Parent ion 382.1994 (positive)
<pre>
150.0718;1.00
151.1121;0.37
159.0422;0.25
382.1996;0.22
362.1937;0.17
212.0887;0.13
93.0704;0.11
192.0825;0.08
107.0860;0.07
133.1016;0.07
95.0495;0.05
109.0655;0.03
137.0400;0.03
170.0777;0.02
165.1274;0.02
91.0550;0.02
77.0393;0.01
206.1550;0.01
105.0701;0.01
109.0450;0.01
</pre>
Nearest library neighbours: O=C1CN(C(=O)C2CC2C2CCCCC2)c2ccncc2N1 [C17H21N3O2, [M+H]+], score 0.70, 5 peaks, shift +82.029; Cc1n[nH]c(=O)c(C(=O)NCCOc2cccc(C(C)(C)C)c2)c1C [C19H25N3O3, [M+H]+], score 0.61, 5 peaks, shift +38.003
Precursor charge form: [M+H]+
Top-ranked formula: C21H26F3NO2
SMILES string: CN(Cc1ccccc1C(F)(F)F)C(=O)CC12CC3CC(CC(O)(C3)C1)C2
Instrument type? Bruker timsTOF Pro 2
CE: 40 eV
CCS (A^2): 186.5
